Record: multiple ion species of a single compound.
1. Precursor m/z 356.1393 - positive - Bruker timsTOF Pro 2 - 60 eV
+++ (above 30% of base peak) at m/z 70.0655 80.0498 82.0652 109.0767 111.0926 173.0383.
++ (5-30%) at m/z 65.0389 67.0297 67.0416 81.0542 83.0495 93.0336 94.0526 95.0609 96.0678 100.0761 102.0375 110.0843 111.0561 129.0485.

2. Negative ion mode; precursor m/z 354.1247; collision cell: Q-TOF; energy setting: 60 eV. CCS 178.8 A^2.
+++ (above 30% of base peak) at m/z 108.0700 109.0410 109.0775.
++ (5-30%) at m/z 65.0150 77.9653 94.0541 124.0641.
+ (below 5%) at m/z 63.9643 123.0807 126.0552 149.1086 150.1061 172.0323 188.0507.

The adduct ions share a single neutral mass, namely 355.1320 from 356.1393 as [M+H]+; 355.1320 from 354.1247 as [M-H]-.
{"formula": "C14H21N5O4S", "fragments": "from the [M-H]- precursor, 109.0775 C6H9N2-; 109.0410 C5H5N2O-; 108.0700 C6H8N2-; 94.0541 C5H6N2-; 65.0150 C3HN2-", "smiles": "Cc1noc(C2CCC(CNS(=O)(=O)c3c[nH]c(C(C)C)n3)O2)n1"}
